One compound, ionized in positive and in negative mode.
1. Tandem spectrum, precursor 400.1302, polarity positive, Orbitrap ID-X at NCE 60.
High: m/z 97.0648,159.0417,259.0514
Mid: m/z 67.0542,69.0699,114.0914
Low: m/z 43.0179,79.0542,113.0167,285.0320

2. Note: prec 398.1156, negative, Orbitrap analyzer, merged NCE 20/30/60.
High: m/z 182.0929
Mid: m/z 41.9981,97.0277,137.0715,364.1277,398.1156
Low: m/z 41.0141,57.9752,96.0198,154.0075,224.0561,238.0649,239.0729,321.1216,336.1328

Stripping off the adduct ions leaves 399.1229 from 400.1302 as [M+H]+; 399.1229 from 398.1156 as [M-H]-.
FORMULA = C18H20F3N3O2S
FRAGMENTS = from the [M-H]- precursor, 137.0715 C7H9N2O-, 41.9981 CNO-
SMILES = NC(C(=O)Nc1ncc(Cc2ccc(C(F)(F)F)cc2)s1)C1CCOCC1
